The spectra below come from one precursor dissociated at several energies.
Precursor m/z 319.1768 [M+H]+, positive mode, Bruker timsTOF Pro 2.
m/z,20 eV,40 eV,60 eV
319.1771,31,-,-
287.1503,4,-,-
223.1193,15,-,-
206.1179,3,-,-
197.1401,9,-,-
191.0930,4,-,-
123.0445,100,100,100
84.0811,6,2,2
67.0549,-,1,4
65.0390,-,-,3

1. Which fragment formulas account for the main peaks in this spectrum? 223.1193 C10H15N4O2+; 123.0445 C7H7O2+
2. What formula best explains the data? C16H22N4O3
3. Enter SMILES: COCc1n[nH]c(C2CCCCN2C(=O)c2c(C)coc2C)n1
